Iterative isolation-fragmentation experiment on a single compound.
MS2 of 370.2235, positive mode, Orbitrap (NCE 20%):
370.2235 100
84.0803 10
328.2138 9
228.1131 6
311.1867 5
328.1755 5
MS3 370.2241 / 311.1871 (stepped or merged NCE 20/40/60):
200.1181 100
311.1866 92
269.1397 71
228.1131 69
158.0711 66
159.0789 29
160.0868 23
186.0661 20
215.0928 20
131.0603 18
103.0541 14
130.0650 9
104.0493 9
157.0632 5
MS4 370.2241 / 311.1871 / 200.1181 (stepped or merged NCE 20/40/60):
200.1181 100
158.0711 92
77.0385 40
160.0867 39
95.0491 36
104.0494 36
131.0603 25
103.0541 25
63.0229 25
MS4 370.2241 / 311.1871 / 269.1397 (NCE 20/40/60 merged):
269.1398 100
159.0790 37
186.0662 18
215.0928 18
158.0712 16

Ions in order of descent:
C20H28N5O2+, minus C2H5NO gives C18H23N4O+, minus C6H9NO gives C12H14N3+
C20H28N5O2+, minus C2H5NO gives C18H23N4O+, minus C3H6 gives C15H17N4O+
ADDUCT	[M+H]+
FORMULA	C20H27N5O2
SMILES	CC(=O)NC1CCCN(C(=O)c2cc(C3CC3)nc3c2cnn3C(C)C)C1
